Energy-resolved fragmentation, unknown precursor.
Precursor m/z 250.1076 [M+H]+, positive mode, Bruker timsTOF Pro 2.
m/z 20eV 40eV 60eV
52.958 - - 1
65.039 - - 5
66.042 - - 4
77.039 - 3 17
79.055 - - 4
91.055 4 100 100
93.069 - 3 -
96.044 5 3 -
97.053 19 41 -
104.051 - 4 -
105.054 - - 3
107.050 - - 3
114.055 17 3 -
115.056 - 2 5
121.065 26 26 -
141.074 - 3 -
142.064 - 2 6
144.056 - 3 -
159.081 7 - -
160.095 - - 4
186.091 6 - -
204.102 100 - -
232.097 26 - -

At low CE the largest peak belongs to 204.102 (C12H14NO2+); by high CE, 91.055 (C7H7+) is largest.
{"fragments": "232.097 C13H14NO3+, 204.102 C12H14NO2+, 121.065 C8H9O+, 114.055 C5H8NO2+, 97.053 C5H7NO+, 91.055 C7H7+, 77.039 C6H5+", "formula": "C13H15NO4", "smiles": "Cc1ccccc1OCC(=O)NC1(C(=O)O)CC1", "name": "1-[2-(2-methylphenoxy)acetamido]cyclopropane-1-carboxylic acid"}
